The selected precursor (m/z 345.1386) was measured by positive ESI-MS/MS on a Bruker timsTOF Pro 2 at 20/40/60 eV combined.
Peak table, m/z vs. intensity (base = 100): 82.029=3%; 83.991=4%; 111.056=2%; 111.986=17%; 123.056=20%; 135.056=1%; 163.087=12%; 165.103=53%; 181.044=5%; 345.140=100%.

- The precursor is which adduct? [M+H]+
- MONOISOTOPIC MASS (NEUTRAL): 344.1307
- Identify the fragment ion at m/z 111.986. C4H2NOS+
- Which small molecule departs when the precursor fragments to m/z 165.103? C8H8N2OS
- Anyone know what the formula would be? C17H20N4O2S
- How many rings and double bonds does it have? 10
- Which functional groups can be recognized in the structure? amide, aniline nitrogen, pyridine, pyrrolidine
- Identify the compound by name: 2-(pyrrolidin-1-yl)-3-{[1-(1,2-thiazole-3-carbonyl)pyrrolidin-3-yl]oxy}pyridine
- Report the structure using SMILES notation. O=C(c1ccsn1)N1CCC(Oc2cccnc2N2CCCC2)C1
